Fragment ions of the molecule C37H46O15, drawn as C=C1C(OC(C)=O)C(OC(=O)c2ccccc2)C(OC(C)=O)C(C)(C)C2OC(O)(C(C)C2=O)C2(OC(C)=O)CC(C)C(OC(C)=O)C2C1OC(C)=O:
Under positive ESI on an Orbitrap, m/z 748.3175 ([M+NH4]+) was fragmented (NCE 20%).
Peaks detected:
mz[611.2484]=30
mz[551.2286]=8
mz[491.2068]=12
mz[447.2013]=9
mz[431.1838]=8
mz[429.1899]=13
mz[387.1803]=22
mz[369.1692]=62
mz[345.1690]=9
mz[341.1740]=8
mz[327.1588]=100
mz[309.1484]=47
mz[299.1637]=15
mz[281.1534]=16
mz[145.0640]=8
mz[105.0329]=38
